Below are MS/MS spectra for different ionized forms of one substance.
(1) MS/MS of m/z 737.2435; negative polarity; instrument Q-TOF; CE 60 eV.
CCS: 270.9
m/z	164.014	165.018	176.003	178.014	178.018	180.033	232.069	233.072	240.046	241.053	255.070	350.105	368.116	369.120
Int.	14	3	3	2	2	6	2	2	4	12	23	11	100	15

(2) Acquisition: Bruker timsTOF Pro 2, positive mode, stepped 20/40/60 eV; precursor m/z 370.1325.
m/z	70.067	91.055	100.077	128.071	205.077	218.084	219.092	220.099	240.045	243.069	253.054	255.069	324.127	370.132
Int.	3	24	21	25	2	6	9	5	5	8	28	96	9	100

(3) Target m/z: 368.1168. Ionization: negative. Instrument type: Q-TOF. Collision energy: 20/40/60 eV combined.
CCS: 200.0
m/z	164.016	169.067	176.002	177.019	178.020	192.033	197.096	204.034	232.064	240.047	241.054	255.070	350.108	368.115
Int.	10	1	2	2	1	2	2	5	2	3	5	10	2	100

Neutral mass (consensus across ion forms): 369.1254 from 737.2435 as [2M-H]-; 369.1252 from 370.1325 as [M+H]+; 369.1241 from 368.1168 as [M-H]-
From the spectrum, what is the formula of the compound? C20H20ClN3O2. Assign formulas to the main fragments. from the [M+H]+ precursor, 255.069 C15H12ClN2+; 253.054 C15H10ClN2+; 128.071 C6H10NO2+; 100.077 C5H10NO+; 91.055 C7H7+. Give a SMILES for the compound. O=C(O)C1CCCN1Cc1nc2cc(Cl)ccc2n1Cc1ccccc1.
